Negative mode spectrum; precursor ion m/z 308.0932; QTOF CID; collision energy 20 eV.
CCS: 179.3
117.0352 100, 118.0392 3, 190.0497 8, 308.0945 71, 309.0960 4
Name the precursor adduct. [M-H]-
Predicted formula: C18H15NO4
Assigned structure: COC(=O)c1ccc(C)c(NC(=O)c2cc3ccccc3o2)c1
